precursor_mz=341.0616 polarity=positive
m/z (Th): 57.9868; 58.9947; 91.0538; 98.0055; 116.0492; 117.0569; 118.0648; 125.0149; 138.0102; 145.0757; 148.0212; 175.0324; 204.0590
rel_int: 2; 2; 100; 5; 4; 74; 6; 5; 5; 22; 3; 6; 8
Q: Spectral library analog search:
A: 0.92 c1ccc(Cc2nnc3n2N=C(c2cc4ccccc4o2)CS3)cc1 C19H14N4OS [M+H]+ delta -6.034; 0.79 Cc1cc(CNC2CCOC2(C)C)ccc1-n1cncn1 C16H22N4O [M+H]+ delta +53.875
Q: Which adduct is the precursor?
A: [M+H]+
Q: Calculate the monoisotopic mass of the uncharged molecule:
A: 340.0549
Q: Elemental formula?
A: C17H13ClN4S
Q: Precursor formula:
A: C17H14ClN4S+
Q: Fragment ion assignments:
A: 175.0324 C9H7N2S+; 125.0149 C7H6Cl+; 118.0648 C8H8N+; 117.0569 C8H7N+; 116.0492 C8H6N+; 91.0538 C7H7+
Q: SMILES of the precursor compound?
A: Clc1ccc(C2=CSc3nnc(Cc4ccccc4)n3N2)cc1
Q: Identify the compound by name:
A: 3-benzyl-6-(4-chlorophenyl)-5H-[1,2,4]triazolo[3,4-b][1,3,4]thiadiazine
Q: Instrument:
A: Orbitrap ID-X
Q: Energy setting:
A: NCE 60
